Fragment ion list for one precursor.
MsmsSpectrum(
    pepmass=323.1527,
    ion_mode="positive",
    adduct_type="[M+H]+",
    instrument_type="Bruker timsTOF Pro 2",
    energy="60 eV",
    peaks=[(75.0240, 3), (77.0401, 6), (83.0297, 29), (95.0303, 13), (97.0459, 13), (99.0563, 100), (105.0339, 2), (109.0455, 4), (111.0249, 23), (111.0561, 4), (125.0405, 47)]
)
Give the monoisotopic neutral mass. 322.1441. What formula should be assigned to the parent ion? C15H20FN4O3+. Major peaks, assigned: 125.0405 C7H6FO+, 111.0249 C6H4FO+, 109.0455 C7H6F+, 99.0563 C4H7N2O+, 97.0459 C6H6F+, 95.0303 C6H4F+, 83.0297 C5H4F+. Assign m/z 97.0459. C6H6F+. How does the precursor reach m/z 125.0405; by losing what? C8H14N4O2. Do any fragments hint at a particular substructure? 109.0455 = fluorobenzyl. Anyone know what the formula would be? C15H19FN4O3. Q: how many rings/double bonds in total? 8. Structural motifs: urea, benzene ring, aryl fluoride. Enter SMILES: Cc1noc(CCNC(=O)NC(C)COc2ccccc2F)n1.
